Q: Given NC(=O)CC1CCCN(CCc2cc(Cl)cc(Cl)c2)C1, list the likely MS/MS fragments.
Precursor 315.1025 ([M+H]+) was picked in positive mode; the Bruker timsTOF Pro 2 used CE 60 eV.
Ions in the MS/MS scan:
# m/e,Abundance (%),Ion
75.024,13,C6H3+
77.039,4,C6H5+
79.054,8,C6H7+
80.050,6,C5H6N+
81.070,9,C6H9+
82.066,5,C5H8N+
84.082,4,C5H10N+
96.082,32,C6H10N+
101.039,69,C8H5+
102.047,100,C8H6+
108.081,4,C7H10N+
122.096,4,C8H12N+
126.093,7,C7H12NO+
129.045,5,
137.016,71,C8H6Cl+
138.023,25,C8H7Cl+
172.993,29,C8H7Cl2+
